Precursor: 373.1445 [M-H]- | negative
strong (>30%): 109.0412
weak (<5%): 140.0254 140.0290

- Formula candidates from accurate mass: C12H22F4N6OS (+1.6 ppm), C19H23ClN4O2 (+2.2 ppm), C18H24F2O6 (-6.2 ppm), C19H28F2OS2 (-8.5 ppm); 103 CHNOPSFCl formulas within 10 ppm
- Empirical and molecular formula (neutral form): C19H23ClN4O2
- Identify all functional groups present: amide, secondary amine, benzene ring, aryl chloride
- Structure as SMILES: Cc1ccc(NC(=O)CNC2(c3noc(C4CC4)n3)CCCC2)cc1Cl
- Instrument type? Bruker timsTOF Pro 2
- Energy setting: stepped 20/40/60 eV
- Collision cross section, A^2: 190.3
